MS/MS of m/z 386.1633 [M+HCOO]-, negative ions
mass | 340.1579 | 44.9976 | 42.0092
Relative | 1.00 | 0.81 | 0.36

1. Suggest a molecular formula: C18H20FN5O
2. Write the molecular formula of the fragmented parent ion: C19H21FN5O3-
3. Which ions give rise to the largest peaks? 340.1579 C18H19FN5O-
4. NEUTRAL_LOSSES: CH2O2 (formic acid from the adduct) to 340.1579
5. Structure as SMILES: CCCn1nnnc1NCc1ccccc1OCc1ccc(F)cc1
6. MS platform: Orbitrap ID-X
7. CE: 20% (normalized)
